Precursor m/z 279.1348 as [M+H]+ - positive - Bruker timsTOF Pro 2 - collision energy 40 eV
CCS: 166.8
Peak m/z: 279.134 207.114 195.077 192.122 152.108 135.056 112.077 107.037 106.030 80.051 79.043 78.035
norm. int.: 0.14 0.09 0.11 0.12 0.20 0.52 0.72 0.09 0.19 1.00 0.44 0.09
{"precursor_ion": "C14H19N2O4+", "fragments": "207.114 C11H15N2O2+, 195.077 C9H11N2O3+, 135.056 C7H7N2O+, 112.077 C6H10NO+, 106.030 C6H4NO+, 80.051 C5H6N+, 79.043 C5H5N+, 78.035 C5H4N+", "formula": "C14H18N2O4", "groups": "carboxylic acid; amide; pyridine", "smiles": "O=C(O)CCN(CC1CCCO1)C(=O)c1ccncc1"}
